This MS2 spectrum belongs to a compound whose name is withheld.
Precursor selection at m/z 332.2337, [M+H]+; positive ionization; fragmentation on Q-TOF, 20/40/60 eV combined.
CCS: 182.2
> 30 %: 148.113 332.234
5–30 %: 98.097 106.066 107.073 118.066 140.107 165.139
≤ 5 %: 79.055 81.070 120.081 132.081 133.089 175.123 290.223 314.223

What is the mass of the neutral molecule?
331.2260
For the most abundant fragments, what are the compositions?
165.139 C10H17N2+; 148.113 C10H14N+; 118.066 C8H8N+; 107.073 C7H9N+; 98.097 C6H12N+
From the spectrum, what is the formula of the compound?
C19H29N3O2
Compute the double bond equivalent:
7
Functional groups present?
amide, pyridine
Molecular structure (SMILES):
CC(=O)NC(CC1CCC1)C(=O)NCC(C)(C)c1ncccc1C
